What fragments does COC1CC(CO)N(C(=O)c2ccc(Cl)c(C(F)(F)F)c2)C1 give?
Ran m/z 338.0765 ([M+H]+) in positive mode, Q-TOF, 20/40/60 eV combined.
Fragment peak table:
abundant (> 30 %): 206.983 [C8H3ClF3O+],178.988 [C7H3ClF3+],338.077 [C14H16ClF3NO3+] | less abundant (5–30 %): 320.067 [C14H14ClF3NO2+],306.051 [C13H12ClF3NO2+],114.092 [C6H12NO+],82.066 [C5H8N+] | low abundance (≤ 5 %): 144.019
